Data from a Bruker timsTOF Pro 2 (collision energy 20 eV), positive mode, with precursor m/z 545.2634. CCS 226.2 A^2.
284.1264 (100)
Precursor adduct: [2M+Na]+. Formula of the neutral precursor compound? C15H19NO3. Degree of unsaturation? 7.
